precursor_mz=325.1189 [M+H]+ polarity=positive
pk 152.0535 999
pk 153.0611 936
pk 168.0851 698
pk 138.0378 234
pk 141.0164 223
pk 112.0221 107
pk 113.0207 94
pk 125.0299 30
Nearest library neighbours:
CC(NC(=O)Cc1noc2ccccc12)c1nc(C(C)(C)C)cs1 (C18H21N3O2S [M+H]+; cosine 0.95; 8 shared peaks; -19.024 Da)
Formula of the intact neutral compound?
C16H18F2N2OS
For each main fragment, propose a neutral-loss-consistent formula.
153.0611 C8H11NS+, 113.0207 C6H3F2+
What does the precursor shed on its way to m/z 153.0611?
C8H8F2NO
What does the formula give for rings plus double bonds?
8
SMILES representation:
CC(C)(C)c1csc(CCNC(=O)c2c(F)cccc2F)n1
Instrument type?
Bruker timsTOF Pro 2
Energy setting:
60 eV
CCS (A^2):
170.9
